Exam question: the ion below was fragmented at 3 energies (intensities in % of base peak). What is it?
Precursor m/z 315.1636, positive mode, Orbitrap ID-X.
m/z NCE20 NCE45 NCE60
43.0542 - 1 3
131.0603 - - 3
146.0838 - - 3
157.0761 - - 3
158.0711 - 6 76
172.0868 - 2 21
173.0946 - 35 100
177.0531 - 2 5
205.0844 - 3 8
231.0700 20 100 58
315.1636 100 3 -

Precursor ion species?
[M+H]+
Assign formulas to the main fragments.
231.0700 C11H11N4S+
Assigned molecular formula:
C17H22N4S
What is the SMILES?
CCCCCCSc1nnc2c(n1)[nH]c1ccc(CC)cc12
